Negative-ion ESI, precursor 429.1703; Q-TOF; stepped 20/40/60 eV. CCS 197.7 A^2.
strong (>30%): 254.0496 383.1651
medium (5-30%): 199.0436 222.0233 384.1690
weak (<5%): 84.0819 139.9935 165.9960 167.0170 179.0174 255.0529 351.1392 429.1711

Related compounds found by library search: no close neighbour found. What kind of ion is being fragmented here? [M+HCOO]-. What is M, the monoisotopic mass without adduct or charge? 384.1719. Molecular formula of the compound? C18H28N2O5S. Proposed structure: COCCS(=O)(=O)c1ccc(CNC(=O)N2CCC(C)OC(C)C2)cc1.
